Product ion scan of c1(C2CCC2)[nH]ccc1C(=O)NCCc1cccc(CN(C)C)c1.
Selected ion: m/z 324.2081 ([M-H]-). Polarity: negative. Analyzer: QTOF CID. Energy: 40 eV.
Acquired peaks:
92.051 100.0 C6H6N-
296.177 32.3 C18H22N3O-
135.057 20.5 C7H7N2O-
133.039 5.9 C7H5N2O-
120.082 4.4 C8H10N-
252.127 3.7 C16H16N2O-
147.059 3.4 C8H7N2O-
CCS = 183.1
